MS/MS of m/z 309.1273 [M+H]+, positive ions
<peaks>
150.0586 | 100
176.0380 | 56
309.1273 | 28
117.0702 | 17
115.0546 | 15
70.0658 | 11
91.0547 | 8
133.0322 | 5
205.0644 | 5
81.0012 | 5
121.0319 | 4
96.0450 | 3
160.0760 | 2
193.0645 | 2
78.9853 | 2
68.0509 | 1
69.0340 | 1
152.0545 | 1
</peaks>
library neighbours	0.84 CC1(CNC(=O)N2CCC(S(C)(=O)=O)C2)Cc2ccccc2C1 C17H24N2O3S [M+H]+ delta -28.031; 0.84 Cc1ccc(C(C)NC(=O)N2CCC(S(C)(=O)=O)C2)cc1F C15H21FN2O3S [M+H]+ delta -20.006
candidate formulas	C9H19F3N2O6 (+1.6 ppm), C15H20N2O3S (+1.8 ppm), C15H17FN2O4 (+9.0 ppm); 42 CHNOPSFCl formulas within 10 ppm
formula	C15H20N2O3S
smiles	CS(=O)(=O)C1CCN(C(=O)NCC2Cc3ccccc32)C1
instrument	Bruker timsTOF Pro 2
collision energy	20/40/60 eV combined
ccs	166.6
